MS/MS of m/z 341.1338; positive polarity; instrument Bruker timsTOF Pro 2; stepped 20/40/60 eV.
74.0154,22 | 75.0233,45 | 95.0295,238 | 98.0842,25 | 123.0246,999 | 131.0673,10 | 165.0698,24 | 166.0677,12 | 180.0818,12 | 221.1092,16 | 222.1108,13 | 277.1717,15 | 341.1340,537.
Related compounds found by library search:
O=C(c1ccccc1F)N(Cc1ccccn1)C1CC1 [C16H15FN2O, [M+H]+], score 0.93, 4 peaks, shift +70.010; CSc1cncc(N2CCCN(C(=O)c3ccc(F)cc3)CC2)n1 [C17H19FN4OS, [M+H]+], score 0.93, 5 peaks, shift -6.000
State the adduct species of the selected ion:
[M+H]+
What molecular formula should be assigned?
C16H21FN2O3S
Give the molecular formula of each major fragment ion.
123.0246 C7H4FO+, 95.0295 C6H4F+, 75.0233 C6H3+
Enter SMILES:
CC1(S(=O)(=O)N2CCCN(C(=O)c3ccccc3F)CC2)CC1
